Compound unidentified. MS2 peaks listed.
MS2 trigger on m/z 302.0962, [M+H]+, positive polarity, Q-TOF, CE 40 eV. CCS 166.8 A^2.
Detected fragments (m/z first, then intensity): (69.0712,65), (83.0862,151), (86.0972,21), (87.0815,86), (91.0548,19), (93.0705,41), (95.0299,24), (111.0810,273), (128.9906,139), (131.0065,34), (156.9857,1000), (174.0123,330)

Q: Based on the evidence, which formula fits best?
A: C14H17ClFNO3
Q: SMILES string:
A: CC(C)C(C)(CC(=O)O)NC(=O)c1ccc(Cl)c(F)c1
